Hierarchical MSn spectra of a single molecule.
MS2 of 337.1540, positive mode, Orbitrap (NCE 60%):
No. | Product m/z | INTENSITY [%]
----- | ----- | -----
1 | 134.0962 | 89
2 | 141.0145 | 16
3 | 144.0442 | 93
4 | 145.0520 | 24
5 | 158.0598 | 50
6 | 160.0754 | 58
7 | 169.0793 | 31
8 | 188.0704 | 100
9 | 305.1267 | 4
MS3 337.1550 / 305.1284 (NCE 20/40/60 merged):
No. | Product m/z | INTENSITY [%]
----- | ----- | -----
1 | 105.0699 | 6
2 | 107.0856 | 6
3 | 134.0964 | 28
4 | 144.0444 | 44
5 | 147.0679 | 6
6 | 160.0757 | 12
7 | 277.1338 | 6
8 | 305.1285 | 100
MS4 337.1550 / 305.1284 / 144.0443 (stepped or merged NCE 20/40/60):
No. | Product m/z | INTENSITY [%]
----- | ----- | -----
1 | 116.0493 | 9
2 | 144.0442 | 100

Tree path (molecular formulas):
C20H21N2O3+, minus CH4O gives C19H17N2O2+, minus C10H11NO gives C9H6NO+
1. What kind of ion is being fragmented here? [M+H]+
2. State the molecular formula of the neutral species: C20H20N2O3
3. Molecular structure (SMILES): COC(=O)c1cn(CC(=O)Nc2cccc(C)c2C)c2ccccc12
